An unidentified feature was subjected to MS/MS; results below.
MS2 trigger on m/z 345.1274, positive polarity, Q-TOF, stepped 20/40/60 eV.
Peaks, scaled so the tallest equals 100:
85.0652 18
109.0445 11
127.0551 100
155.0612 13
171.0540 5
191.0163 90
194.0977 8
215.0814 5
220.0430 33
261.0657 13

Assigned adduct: [M+H]+. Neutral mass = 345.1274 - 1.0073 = 344.1201 Da.
Elemental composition C18H20N2O3S (+1.9 ppm, RDBE 10), picked from 81 formulas within 10 ppm.
Consistent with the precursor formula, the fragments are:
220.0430 C11H10NO2S+, loss of C7H11NO
191.0163 C10H7O2S+, loss of C8H14N2O
127.0551 C10H7+, loss of C8H14N2O3S
85.0652 C5H9O+, loss of C13H12N2O2S
Which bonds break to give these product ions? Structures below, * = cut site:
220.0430 *CN(*)S(=O)(=O)c1ccc2ccccc2c1
191.0163 *S(=O)(=O)c1ccc2ccccc2c1
127.0551 *c1ccc2ccccc2c1
85.0652 *C1CCOCC1
The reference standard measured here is N-(2-cyanoethyl)-N-(oxan-4-yl)naphthalene-2-sulfonamide, C18H20N2O3S, N#CCCN(C1CCOCC1)S(=O)(=O)c1ccc2ccccc2c1.
